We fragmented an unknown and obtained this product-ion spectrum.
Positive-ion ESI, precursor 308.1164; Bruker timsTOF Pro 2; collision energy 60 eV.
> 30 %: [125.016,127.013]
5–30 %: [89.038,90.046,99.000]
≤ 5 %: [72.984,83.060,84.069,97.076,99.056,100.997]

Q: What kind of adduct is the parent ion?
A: [M+H-NH3]+
Q: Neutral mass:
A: 324.1353
Q: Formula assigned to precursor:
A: C15H19ClN3O2+
Q: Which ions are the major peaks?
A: 125.016 C7H6Cl+, 90.046 C7H6+, 89.038 C7H5+
Q: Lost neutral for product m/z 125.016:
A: C8H13N3O2
Q: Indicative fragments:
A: 125.016 = chlorobenzyl
Q: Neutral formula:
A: C15H21ClN4O2
Q: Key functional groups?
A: amide; tertiary amine; urea; benzene ring; piperazine; aryl chloride
Q: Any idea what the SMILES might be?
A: NC(=O)NC(=O)CCN1CCN(Cc2ccc(Cl)cc2)CC1
Q: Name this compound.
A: (3-{4-[(4-chlorophenyl)methyl]piperazin-1-yl}propanoyl)urea
